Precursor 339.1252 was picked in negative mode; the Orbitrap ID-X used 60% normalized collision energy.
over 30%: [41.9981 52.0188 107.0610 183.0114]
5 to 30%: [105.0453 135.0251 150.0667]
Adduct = [M-H]-
Formula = C18H17FN4O2
Smiles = O=C(NCCc1coc(-c2ccc(F)cc2)n1)c1n[nH]c2c1CCC2
